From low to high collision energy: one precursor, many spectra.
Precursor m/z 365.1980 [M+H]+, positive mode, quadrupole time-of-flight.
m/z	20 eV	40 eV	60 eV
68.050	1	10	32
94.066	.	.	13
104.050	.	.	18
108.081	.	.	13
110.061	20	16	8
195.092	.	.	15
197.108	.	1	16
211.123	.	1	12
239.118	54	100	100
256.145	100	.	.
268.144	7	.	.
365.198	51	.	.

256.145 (C15H18N3O+) rules the low-energy spectrum, and 239.118 (C15H15N2O+) rules the high-energy one.
{"formula": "C21H24N4O2", "smiles": "Cc1noc(C)c1CNC(=O)c1nc(-c2ccccc2)n2c1CCCCC2"}
